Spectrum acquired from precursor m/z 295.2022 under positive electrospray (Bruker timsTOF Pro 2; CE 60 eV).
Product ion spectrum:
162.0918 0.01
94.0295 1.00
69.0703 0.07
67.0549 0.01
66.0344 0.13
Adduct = [M+H]+
Neutral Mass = 294.1943
Precursor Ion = C16H27N2O3+
Formula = C16H26N2O3
Smiles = CN(CC(C)(CO)CO)C(=O)c1cccn1C1CCCC1
